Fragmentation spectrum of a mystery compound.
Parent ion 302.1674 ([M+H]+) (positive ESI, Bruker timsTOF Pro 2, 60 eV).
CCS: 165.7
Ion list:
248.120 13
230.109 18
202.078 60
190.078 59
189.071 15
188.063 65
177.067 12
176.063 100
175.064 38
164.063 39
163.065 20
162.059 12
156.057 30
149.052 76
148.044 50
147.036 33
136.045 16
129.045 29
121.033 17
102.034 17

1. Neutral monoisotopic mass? 301.1590
2. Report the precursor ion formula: C17H21FN3O+
3. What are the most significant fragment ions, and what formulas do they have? 188.063 C10H7FN3+, 176.063 C9H7FN3+, 149.052 C8H6FN2+
4. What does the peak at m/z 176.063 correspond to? C9H7FN3+
5. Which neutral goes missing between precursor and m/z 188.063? C7H14O
6. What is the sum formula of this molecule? C17H20FN3O
7. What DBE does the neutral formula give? 9
8. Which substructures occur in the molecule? aniline nitrogen; benzene ring; piperidine; pyrimidine; aryl fluoride
9. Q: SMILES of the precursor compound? Fc1cccc2c(N3CCCC(OCC4CC4)C3)ncnc12
